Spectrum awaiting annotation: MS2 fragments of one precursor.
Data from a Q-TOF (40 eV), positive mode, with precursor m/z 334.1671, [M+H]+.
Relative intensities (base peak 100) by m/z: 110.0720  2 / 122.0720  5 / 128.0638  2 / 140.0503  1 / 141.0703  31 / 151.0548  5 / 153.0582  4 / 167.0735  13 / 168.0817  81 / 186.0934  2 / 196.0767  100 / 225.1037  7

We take [M+H]+, so the intact neutral weighs 334.1671 - 1.0073 = 333.1598 Da.
Formula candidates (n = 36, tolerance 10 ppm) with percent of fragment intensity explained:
C16H20FN5O2 -0.8 ppm, 100%
C17H24N3O2P -2.4 ppm, 100%
C19H19N5O +2.6 ppm, 100%
Parsimony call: C19H19N5O (+2.6 ppm, RDBE 13) beats C16H20FN5O2, which covers the fragments equally but needs more heteroatom kinds.
Diagnostic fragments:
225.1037 C14H13N2O+, loss of C5H7N3
196.0767 C13H10NO+, loss of C6H10N4
168.0817 C12H10N+, loss of C7H10N4O
167.0735 C12H9N+, loss of C7H11N4O
153.0582 C11H7N+, loss of C8H13N4O
151.0548 C12H7+, loss of C7H13N5O
122.0720 C6H8N3+, loss of C13H12N2O
Bond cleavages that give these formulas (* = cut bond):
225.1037 *CNC(=O)c1ccc(-c2ccccc2)nc1C
196.0767 *C(=O)c1ccc(-c2ccccc2)nc1C
168.0817 *c1ccc(-c2ccccc2)nc1C
167.0735 *c1ccc(-c2ccccc2)nc1C
Confirmed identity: 2-methyl-6-phenyl-N-({5H,6H,7H-pyrrolo[2,1-c][1,2,4]triazol-3-yl}methyl)pyridine-3-carboxamide, C19H19N5O, Cc1nc(-c2ccccc2)ccc1C(=O)NCc1nnc2n1CCC2
